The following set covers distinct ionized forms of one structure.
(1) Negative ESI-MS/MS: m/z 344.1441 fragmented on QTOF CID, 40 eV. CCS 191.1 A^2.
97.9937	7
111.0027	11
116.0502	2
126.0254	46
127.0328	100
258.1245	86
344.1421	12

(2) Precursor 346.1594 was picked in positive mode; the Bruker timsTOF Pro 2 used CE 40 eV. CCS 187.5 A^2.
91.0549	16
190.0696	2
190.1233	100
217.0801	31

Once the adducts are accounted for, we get 345.1514 from 344.1441 as [M-H]-; 345.1521 from 346.1594 as [M+H]+.
FORMULA: C18H23N3O2S
FRAGMENTS: from the [M-H]- precursor, 127.0328 C5H7N2S-; 126.0254 C5H6N2S-; 111.0027 C4H3N2S-; 97.9937 C3H2N2S-
SMILES: CCc1cnc(NC(=O)C(c2ccccc2)N2CCC(O)CC2)s1
